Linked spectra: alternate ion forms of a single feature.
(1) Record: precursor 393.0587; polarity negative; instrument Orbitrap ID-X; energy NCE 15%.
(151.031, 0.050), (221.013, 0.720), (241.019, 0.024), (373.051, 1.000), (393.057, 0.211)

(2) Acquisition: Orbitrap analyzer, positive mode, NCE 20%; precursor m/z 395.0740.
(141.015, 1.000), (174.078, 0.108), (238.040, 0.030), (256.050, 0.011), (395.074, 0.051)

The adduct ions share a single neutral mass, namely 394.0660 from 393.0587 as [M-H]-, 394.0667 from 395.0740 as [M+H]+.
1. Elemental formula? C15H12F2N6O3S
2. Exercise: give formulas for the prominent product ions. from the [M-H]- precursor, 221.013 C8H5N4O2S-
3. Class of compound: Benzenoids > Benzene and substituted derivatives > Benzenesulfonamides
4. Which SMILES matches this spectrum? c1cc(Nc2nc(N)n(C(=O)c3c(F)cccc3F)n2)ccc1S(N)(=O)=O
